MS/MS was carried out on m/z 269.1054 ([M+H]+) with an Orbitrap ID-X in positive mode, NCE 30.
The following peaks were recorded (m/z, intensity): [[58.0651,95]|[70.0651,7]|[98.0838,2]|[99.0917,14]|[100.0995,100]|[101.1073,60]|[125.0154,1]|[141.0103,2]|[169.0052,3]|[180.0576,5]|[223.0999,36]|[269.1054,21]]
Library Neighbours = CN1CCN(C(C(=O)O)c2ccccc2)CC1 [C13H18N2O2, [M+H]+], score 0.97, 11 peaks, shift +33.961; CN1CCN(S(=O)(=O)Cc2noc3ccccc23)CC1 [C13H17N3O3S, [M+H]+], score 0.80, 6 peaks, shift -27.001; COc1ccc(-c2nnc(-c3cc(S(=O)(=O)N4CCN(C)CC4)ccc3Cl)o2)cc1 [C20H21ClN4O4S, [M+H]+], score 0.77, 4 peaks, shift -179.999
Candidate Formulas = C10H20O6S (+0.2 ppm), C8H14F2N4O4 (-0.7 ppm), C13H17ClN2O2 (+1.0 ppm), C12H17N2O3P (+1.7 ppm), C9H15F3N4S (+4.4 ppm); 11 CHNOPSFCl formulas within 5 ppm
Formula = C13H17ClN2O2
Smiles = C1CN(C)CCN1C(C(=O)O)c1cccc(Cl)c1
